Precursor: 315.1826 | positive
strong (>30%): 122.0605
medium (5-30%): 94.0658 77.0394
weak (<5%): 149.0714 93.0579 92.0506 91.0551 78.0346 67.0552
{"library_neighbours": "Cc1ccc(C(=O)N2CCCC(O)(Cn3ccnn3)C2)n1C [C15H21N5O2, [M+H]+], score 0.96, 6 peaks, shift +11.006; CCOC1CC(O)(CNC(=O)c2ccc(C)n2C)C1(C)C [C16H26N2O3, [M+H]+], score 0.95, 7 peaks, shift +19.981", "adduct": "[M+H]+", "formula": "C17H22N4O2", "smiles": "Cc1nnc(C2CC23CCN(C(=O)c2ccc(C)n2C)CC3)o1", "instrument": "Bruker timsTOF Pro 2", "collision_energy": "60 eV", "ccs": "173.3"}
